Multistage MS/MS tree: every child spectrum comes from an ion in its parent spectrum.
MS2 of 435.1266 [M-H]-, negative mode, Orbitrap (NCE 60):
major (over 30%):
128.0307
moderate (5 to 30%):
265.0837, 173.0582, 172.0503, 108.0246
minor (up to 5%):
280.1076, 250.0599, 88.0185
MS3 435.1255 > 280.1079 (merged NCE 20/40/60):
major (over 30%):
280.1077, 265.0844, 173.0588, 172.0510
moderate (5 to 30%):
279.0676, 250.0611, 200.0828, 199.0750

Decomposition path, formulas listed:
C23H17F2N4O3- -(C7H3F2NO)-> C16H14N3O2-
FORMULA	C23H18F2N4O3
SMILES	COc1ccc(-n2c(C)nc3ccc(NC(=O)Nc4cc(F)ccc4F)cc3c2=O)cc1
